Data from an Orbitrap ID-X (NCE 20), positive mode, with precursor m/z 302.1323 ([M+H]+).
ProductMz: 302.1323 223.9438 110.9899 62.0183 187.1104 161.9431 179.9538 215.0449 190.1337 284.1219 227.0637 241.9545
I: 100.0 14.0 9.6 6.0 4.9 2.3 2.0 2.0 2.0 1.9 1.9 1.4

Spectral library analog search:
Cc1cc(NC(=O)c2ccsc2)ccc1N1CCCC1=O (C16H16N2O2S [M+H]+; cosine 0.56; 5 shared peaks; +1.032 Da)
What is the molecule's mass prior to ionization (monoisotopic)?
301.1249
Formula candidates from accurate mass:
C16H19N3OS (+0.5 ppm), C14H21FNO3P (+2.4 ppm), C13H17F6N (-5.0 ppm); 14 CHNOPSFCl formulas within 5 ppm
State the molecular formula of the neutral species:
C16H19N3OS
Exercise: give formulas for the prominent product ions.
187.1104 C11H13N3+; 110.9899 C5H3OS+
RDB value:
9
Molecular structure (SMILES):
CN1CCN(c2ccccc2NC(=O)c2cccs2)CC1
Which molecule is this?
N-[2-(4-methylpiperazin-1-yl)phenyl]thiophene-2-carboxamide
